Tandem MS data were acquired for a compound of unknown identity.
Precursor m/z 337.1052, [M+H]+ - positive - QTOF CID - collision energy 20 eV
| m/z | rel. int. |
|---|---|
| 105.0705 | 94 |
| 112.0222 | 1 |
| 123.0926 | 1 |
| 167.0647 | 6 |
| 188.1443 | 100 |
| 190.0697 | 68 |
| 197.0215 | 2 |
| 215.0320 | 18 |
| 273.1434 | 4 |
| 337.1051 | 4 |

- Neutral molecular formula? C16H20N2O2S2
- Annotation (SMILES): Cc1ccccc1CS(=O)(=O)N1CCCCC1c1nccs1
